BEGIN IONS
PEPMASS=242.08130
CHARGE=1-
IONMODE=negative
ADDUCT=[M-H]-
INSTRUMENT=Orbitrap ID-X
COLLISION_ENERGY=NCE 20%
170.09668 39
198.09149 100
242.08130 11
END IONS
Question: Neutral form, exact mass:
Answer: 243.0895
Question: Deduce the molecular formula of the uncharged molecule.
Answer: C14H13NO3
Question: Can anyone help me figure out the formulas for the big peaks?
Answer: 198.09149 C13H12NO-, 170.09668 C12H12N-
Question: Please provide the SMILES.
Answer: Cc1ccc(-n2cc(C(=O)O)ccc2=O)cc1C
